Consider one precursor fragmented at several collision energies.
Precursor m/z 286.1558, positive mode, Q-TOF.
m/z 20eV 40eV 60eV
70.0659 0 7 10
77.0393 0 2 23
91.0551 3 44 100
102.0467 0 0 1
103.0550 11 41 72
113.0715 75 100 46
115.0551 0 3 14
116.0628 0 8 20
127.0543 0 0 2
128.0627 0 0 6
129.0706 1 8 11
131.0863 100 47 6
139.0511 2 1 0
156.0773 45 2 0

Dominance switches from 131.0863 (C10H11+) to 91.0551 (C7H7+) across the collision energy range.
Ionized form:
[M+H]+
What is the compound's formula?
C16H19N3O2
Identify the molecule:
1-(4,5-dimethyl-1,3-oxazol-2-yl)-3-(1-phenylcyclobutyl)urea
SMILES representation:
Cc1nc(NC(=O)NC2(c3ccccc3)CCC2)oc1C
